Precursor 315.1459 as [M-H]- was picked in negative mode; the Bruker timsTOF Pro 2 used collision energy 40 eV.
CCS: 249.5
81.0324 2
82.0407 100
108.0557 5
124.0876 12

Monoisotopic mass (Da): 316.1535. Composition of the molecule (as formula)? C16H20N4O3. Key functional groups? carboxylic acid, tertiary amine, benzene ring. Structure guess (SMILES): CC(C)n1ncnc1CN1CCOc2ccccc2C1C(=O)O. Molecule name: 4-{[1-(propan-2-yl)-1H-1,2,4-triazol-5-yl]methyl}-2,3,4,5-tetrahydro-1,4-benzoxazepine-5-carboxylic acid.
